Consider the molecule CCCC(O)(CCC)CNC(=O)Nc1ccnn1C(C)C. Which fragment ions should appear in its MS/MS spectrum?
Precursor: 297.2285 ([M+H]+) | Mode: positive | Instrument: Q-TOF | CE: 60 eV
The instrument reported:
{"peaks": [[110.035,100,"C4H4N3O+"],[84.056,41,"C3H6N3+"],[82.040,23,"C3H4N3+"],[69.070,3,"C5H9+"]]}
